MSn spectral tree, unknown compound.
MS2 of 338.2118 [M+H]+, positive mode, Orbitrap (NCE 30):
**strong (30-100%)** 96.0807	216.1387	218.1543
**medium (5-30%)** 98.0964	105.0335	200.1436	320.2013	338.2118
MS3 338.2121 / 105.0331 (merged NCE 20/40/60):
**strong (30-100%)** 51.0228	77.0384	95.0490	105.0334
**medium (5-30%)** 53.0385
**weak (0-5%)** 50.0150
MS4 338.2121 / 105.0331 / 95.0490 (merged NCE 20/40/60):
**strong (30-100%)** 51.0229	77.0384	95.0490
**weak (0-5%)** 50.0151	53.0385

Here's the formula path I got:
C22H28NO2+, minus C15H23NO gives C7H5O+
Question: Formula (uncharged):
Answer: C22H27NO2
Question: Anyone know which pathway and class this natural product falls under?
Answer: Alkaloids / Lysine alkaloids
Question: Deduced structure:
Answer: c1ccccc1C(O)CC1CCCC(CC(=O)c2ccccc2)N1C
Question: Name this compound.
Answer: lobeline
